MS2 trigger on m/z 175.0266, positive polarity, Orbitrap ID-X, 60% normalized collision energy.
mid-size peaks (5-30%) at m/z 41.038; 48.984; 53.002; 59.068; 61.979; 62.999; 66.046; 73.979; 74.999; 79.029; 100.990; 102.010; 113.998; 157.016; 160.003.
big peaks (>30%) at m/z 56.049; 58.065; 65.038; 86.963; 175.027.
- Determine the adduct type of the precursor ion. [M+H]+
- Anyone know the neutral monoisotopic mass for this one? 174.0196
- Elemental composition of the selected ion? C6H8ClN2O2+
- Key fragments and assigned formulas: 160.003 C5H5ClN2O2+, 113.998 C4H3ClN2+, 79.029 C4H3N2+
- Identify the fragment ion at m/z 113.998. C4H3ClN2+
- In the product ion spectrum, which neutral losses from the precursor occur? CH3 (a methyl radical) to 160.003
- Give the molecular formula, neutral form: C6H7ClN2O2
- Degree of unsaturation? 4
- Structural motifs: carboxylic acid, pyrazole, aryl chloride
- Best-matching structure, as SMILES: CCc1[nH]nc(C(=O)O)c1Cl
